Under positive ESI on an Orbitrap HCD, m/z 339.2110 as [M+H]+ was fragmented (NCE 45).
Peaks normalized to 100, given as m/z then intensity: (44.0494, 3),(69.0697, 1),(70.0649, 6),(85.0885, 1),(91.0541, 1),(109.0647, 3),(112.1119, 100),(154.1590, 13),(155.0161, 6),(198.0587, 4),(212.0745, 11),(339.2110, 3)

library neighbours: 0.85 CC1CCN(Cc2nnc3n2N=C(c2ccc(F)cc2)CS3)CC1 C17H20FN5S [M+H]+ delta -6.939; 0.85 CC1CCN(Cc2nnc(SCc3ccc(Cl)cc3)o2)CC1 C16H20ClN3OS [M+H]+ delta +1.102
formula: C18H30N2O2S
smiles: Cc1cccc(S(=O)(=O)N(C)C(C)CCN2CCC(C)CC2)c1
